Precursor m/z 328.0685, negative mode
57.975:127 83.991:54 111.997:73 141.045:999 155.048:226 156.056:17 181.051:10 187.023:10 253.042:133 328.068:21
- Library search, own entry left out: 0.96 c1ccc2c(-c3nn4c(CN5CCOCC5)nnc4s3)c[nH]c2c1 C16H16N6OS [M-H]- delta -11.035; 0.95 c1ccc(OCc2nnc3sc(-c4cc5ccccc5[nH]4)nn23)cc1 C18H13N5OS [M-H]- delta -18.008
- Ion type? [M-H]-
- Exact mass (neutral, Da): 329.0769
- What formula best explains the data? C15H15N5S2
- What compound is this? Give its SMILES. CCCSCc1nnc2sc(-c3cc4ccccc4[nH]3)nn12
- Which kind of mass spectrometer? Orbitrap ID-X
- Collision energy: 45% (normalized)
